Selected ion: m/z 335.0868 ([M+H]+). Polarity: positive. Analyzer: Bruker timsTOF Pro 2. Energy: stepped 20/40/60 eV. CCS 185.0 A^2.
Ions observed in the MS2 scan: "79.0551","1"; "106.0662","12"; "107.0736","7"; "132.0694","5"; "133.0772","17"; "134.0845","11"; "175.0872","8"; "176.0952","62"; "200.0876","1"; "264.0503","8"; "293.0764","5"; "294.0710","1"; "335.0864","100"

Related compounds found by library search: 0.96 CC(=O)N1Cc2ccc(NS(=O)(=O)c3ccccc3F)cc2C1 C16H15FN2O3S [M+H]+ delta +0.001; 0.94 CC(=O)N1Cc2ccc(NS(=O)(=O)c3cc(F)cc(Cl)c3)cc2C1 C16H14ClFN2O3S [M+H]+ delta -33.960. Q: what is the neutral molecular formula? C16H15FN2O3S. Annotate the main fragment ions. 293.0764 C14H14FN2O2S+; 264.0503 C13H11FNO2S+; 175.0872 C10H11N2O+. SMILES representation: c1(S(=O)(=O)Nc2ccc3c(c2)CN(C(C)=O)C3)ccc(F)cc1.
